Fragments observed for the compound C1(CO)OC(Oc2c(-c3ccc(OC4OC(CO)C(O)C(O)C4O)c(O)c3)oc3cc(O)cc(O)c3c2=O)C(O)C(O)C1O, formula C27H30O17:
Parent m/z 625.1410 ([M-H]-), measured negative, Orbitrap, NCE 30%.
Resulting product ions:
300.0255 17 C15H8O7-
301.0334 100 C15H9O7-
463.0856 29 C21H19O12-
